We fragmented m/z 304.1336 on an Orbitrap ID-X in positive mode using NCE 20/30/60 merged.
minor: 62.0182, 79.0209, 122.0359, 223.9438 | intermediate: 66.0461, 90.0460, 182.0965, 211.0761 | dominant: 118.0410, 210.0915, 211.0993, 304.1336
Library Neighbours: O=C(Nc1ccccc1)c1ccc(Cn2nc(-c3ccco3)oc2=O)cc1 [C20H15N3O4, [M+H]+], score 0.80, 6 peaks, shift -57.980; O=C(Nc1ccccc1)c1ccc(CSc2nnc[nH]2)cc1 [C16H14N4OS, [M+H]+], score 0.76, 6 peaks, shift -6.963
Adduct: [M+H]+
Formula: C20H17NO2
Groups: amide, benzene ring
Smiles: O=C(Nc1ccccc1)c1ccc(COc2ccccc2)cc1
